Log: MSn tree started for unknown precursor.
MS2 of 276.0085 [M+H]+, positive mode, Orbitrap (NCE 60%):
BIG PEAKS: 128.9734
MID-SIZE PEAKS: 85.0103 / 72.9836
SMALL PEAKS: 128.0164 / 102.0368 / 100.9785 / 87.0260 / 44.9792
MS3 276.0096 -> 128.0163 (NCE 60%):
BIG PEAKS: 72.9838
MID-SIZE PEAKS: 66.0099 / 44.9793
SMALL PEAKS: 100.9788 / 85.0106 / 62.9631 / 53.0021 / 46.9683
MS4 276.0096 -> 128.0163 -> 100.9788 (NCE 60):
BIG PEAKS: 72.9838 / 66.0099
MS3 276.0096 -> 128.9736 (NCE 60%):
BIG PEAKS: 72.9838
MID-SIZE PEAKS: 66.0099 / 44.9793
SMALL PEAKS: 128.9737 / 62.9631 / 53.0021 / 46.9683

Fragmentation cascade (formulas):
C10H11ClNO4S+ -(C5H5ClO3)-> C5H6NOS+
C10H11ClNO4S+ -(C5H9NO2S)-> C5H2ClO2+
Which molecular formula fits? C10H10ClNO4S. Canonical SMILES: O=C(NC1(C(=O)O)CCSC1)c1ccc(Cl)o1.
